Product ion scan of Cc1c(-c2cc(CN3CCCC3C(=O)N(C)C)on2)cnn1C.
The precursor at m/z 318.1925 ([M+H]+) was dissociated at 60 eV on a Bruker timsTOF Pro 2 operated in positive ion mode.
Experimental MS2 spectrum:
strong (>30%): 82.065 [C5H8N+] 122.072 [C6H8N3+] 134.071 [C7H8N3+] 148.087 [C8H10N3+]
medium (5-30%): 77.039 79.042 [C5H5N+] 79.054 80.050 [C5H6N+] 93.057 [C6H7N+] 94.066 [C6H8N+] 95.060 [C5H7N2+] 106.053 [C6H6N2+] 106.065 [C7H8N+] 107.048 [C7H7O+] 107.060 [C6H7N2+] 110.072 121.077 [C7H9N2+] 133.063 162.066 [C8H8N3O+] 188.118
CCS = 179.3
